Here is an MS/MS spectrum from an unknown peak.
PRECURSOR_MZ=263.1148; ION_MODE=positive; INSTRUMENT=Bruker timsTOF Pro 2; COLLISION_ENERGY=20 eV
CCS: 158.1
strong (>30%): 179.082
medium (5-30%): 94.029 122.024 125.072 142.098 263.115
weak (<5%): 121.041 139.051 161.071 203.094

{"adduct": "[M+H]+", "neutral_mass": "262.1066", "precursor_ion": "C12H15N4O3+", "fragments": "179.082 C9H11N2O2+, 142.098 C6H12N3O+, 122.024 C6H4NO2+", "formula": "C12H14N4O3", "rdbe": "8", "groups": "amide; phenol; pyridine", "smiles": "n1cccc(O)c1C(=O)NC(CC)c1noc(C)n1"}
